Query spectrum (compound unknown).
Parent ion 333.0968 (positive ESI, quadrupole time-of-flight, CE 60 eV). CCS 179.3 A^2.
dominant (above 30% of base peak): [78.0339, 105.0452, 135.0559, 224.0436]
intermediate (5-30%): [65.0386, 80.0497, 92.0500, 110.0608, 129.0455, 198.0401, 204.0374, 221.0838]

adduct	[M+H]+
neutral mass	332.0885
precursor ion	C16H12F3N4O+
fragments	224.0436 C10H5F3N3+; 110.0608 C6H8NO+; 92.0500 C6H6N+; 80.0497 C5H6N+; 78.0339 C5H4N+
formula	C16H11F3N4O
rdbe	12
groups	pyridine, pyrimidine, trifluoromethyl
smiles	Cc1ccc(Oc2cc(C(F)(F)F)nc(-c3cccnc3)n2)cn1
